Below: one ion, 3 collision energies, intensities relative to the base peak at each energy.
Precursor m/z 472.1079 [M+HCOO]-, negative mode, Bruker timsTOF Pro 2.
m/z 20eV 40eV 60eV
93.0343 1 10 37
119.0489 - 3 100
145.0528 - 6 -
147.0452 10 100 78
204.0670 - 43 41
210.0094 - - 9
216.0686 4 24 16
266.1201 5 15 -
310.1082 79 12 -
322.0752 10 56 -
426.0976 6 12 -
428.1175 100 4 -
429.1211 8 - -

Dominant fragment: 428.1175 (C22H22NO6S-) at low energy, 119.0489 (C8H7O-) at high energy.
fragments: 428.1175 C22H22NO6S-, 426.0976 C22H20NO6S-, 322.0752 C15H16NO5S-, 310.1082 C18H16NO4-, 147.0452 C9H7O2-, 119.0489 C8H7O-, 93.0343 C6H5O-
formula: C22H21NO6S
smiles: COc1cccc(CN(C(=O)c2cc3ccccc3oc2=O)C2CCS(=O)(=O)C2)c1
